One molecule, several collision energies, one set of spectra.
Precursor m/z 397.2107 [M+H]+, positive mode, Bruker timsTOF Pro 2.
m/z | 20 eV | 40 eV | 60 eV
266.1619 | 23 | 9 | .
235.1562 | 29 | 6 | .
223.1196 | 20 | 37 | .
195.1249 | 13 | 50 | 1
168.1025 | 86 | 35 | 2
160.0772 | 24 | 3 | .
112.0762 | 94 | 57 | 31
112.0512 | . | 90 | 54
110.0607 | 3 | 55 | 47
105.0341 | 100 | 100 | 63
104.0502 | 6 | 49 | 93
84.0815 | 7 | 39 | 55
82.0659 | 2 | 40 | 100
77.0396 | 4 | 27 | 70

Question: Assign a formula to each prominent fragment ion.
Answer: 235.1562 C12H19N4O+; 223.1196 C10H15N4O2+; 195.1249 C9H15N4O+; 112.0762 C6H10NO+; 112.0512 C4H6N3O+; 110.0607 C6H8NO+; 84.0815 C5H10N+; 82.0659 C5H8N+
Question: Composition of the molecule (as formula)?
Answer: C19H24N8O2
Question: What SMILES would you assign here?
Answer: CN(C)c1noc(C2CCN(C(=O)C(C)n3nnc(-c4ccccc4)n3)CC2)n1
